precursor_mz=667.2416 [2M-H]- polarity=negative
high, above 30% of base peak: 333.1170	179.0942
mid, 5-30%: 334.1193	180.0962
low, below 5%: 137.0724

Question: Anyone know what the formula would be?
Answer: C16H16F2N4O2
Question: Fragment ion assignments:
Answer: 333.1170 C16H15F2N4O2-; 179.0942 C8H11N4O-
Question: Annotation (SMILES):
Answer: C1C(c2cc(O)nc(N)n2)CCN1C(=O)Cc1cccc(F)c1F
Question: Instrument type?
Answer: Bruker timsTOF Pro 2
Question: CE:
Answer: 40 eV
Question: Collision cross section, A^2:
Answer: 255.8
